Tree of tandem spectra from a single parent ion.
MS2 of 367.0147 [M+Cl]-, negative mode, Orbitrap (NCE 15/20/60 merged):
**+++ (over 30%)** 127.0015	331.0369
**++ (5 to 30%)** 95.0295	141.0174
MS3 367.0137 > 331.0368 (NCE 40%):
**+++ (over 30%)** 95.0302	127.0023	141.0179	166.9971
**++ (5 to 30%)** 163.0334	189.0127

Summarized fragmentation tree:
C16H13ClFN2OS2- -(ClH)-> C16H12FN2OS2-
{"formula": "C16H13FN2OS2", "smiles": "Cc1nc2cc(NC(=O)CSc3ccc(F)cc3)ccc2s1"}
